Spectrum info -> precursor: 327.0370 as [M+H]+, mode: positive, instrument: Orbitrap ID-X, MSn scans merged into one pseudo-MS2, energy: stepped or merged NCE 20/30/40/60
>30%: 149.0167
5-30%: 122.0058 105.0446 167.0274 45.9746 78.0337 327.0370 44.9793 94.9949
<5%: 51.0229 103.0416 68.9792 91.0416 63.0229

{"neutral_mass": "326.0296", "precursor_ion": "C15H11N4OS2+", "formula": "C15H10N4OS2", "smiles": "c12nsnc1cccc2CSc1nc(=O)c2ccccc2[nH]1"}
